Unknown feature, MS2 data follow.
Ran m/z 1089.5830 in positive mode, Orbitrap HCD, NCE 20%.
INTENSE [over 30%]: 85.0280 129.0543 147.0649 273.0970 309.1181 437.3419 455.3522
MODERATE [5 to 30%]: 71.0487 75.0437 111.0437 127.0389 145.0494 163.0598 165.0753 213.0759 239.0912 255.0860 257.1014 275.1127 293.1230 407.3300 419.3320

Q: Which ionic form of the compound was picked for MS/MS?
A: [M+H]+
Q: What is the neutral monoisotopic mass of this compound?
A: 1088.5767
Q: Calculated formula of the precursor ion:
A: C54H89O22+
Q: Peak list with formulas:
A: 147.0649 C6H11O4+; 129.0543 C6H9O3+; 85.0280 C4H5O2+
Q: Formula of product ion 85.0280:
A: C4H5O2+
Q: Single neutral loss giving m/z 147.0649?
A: C48H78O18
Q: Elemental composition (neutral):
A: C54H88O22
Q: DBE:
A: 11
Q: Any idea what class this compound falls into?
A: Terpene glycosides
Q: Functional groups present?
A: alcohol, glycoside
Q: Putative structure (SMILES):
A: CC1OC(OC2C(OC3CCC4(C)C(CCC5(C)C4C=CC46OCC7(CCC(C)(C)CC74)C(OC4OC(C)C(O)C(O)C4O)CC56C)C3(C)CO)OC(CO)C(O)C2OC2OC(CO)C(O)C(O)C2O)C(O)C(O)C1O
